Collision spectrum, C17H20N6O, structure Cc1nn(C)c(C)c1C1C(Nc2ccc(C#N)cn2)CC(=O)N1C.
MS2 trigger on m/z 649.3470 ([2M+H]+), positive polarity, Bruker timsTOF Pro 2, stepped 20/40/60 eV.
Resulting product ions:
| m/z (Th) | norm. int. |
| ---: | ---: |
| 111.0913 | 6.3 |
| 155.1155 | 3.8 |
| 184.0490 | 9.8 |
| 215.0943 | 74.8 |
| 216.0909 | 3.5 |
| 266.1414 | 13.7 |
| 294.1353 | 36.7 |
| 325.1772 | 100.0 |
CCS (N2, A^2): 256.5
